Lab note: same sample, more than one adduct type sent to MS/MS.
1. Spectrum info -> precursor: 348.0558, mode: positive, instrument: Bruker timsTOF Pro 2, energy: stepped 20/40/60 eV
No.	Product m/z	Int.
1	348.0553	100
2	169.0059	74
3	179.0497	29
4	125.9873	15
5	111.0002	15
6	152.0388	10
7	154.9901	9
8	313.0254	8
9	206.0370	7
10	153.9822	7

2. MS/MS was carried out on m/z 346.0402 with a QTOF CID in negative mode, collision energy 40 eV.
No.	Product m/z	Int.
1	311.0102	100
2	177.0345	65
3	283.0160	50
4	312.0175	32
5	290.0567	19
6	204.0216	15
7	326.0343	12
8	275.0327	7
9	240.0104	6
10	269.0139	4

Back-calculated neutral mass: 347.0485 from 348.0558 as [M+H]+, 347.0475 from 346.0402 as [M-H]-.
formula: C16H11ClFN3O3
fragments: from the [M+H]+ precursor, 313.0254 C15H8ClN3O3+
smiles: COc1ccc(Cl)cc1C(=O)Nc1cc2c(=O)[nH]cnc2cc1F
